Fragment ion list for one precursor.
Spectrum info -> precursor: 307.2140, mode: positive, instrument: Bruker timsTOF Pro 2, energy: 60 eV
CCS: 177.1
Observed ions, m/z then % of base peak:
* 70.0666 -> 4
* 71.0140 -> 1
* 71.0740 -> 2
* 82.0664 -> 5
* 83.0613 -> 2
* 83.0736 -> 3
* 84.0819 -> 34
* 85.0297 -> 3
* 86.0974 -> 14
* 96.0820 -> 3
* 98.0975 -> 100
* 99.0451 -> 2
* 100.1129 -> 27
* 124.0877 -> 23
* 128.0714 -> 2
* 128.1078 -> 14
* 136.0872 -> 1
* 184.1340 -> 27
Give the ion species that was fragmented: [M+H]+. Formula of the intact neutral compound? C16H26N4O2. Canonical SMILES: Cn1c(CN2CC(C)(C)OC3(CCOC3)C2)nnc1C1CC1.
